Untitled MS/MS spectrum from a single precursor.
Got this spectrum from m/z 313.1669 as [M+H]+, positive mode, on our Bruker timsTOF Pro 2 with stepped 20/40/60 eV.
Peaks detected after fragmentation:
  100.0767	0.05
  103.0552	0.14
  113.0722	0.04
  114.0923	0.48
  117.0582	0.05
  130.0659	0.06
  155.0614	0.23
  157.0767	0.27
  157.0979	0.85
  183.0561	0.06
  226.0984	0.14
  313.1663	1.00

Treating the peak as [M+H]+ leaves a neutral of 313.1669 - 1.0073 = 312.1596 Da.
10 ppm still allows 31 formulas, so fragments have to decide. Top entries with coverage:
C14H21FN4O3 -0.5 ppm, 70%
C8H22FN8O2P +2.8 ppm, 94%
C17H20N4O2 +3.2 ppm, 100%
C9H24N6O4S +5.3 ppm, 90%
Fragment-based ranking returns C17H20N4O2; error = +3.2 ppm, RDBE = 10.
Formulas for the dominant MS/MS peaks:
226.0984 C13H12N3O+, loss of morpholine (C4H9NO)
183.0561 C11H7N2O+, loss of C6H14N2O
157.0767 C10H9N2+, loss of C7H12N2O2
155.0614 C10H7N2+, loss of C7H14N2O2
114.0923 C6H12NO+, loss of C11H9N3O
The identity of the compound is Cc1ccc(-c2nc(C#N)c(NCCN3CCOCC3)o2)cc1, formula C17H20N4O2.
